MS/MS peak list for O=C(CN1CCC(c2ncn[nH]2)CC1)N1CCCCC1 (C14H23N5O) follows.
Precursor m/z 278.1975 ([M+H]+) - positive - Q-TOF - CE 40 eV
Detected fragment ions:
70.0650   28 = C4H8N+; 96.0808   197 = C6H10N+; 122.0717   843 = C6H8N3+; 165.1140   1000 = C8H13N4+
